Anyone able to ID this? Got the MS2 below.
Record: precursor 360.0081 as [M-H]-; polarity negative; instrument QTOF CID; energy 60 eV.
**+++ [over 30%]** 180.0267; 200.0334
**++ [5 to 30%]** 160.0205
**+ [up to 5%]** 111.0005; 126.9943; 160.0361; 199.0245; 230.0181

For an [M-H]- ion, the uncharged species has mass 360.0081 + 1.0073 = 361.0154 Da.
Taking C15H11ClF3NO2S from the 140 candidates at 10 ppm (+0.7 ppm error, RDBE 9).
Fragment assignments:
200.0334 C9H5F3NO-, loss of C6H5ClOS
180.0267 C9H4F2NO-, loss of C6H6ClFOS
160.0205 C9H3FNO-, loss of C6H7ClF2OS
Rough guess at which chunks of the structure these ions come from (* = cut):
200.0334 *CC(=O)Nc1ccc(C(F)(F)F)cc1
The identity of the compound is O=C(CS(=O)c1ccc(Cl)cc1)Nc1ccc(C(F)(F)F)cc1, formula C15H11ClF3NO2S.
